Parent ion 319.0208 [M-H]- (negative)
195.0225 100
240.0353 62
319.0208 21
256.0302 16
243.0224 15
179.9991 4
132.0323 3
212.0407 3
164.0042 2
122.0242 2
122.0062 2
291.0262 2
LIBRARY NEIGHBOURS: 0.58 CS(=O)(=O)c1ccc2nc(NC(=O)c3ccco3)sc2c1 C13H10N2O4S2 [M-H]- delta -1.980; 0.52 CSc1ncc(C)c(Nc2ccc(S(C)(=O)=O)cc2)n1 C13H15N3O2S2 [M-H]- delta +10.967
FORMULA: C14H12N2O3S2
FRAGMENTS: 240.0353 C13H8N2OS-
RDBE: 10
SMILES: CS(=O)(=O)c1ccc(Nc2nc(-c3ccoc3)cs2)cc1
INSTRUMENT: Orbitrap ID-X
COLLISION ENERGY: NCE 45
